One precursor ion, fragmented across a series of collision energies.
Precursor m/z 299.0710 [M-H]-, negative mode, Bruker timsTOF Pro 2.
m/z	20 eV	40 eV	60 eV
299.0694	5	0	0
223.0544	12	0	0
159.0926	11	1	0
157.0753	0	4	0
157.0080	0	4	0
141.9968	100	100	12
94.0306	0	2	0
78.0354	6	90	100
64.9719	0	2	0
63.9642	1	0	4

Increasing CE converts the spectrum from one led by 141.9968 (C5H4NO2S-) to one led by 78.0354 (C5H4N-).
fragments	223.0544 C10H11N2O2S-, 141.9968 C5H4NO2S-, 78.0354 C5H4N-
formula	C12H16N2O5S
smiles	COCC1(C(=O)O)CCCN1S(=O)(=O)c1cccnc1
